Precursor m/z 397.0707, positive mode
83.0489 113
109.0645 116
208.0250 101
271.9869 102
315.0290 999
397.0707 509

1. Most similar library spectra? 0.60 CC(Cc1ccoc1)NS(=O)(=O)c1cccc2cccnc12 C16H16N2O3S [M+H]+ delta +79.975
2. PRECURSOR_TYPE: [M+H]+
3. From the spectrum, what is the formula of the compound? C17H20N2O3S3
4. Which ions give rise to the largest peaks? 315.0290 C12H15N2O2S3+, 271.9869 C10H10NO2S3+, 208.0250 C10H10NS2+, 109.0645 C7H9O+, 83.0489 C5H7O+
5. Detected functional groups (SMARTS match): sulfonamide, furan, thiophene, thiazole
6. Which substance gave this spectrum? 5-(4,5-dimethyl-1,3-thiazol-2-yl)-N-[1-(furan-2-yl)propan-2-yl]-2-methylthiophene-3-sulfonamide
7. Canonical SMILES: Cc1nc(-c2cc(S(=O)(=O)NC(C)Cc3ccco3)c(C)s2)sc1C
8. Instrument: Orbitrap ID-X
9. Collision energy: NCE 20
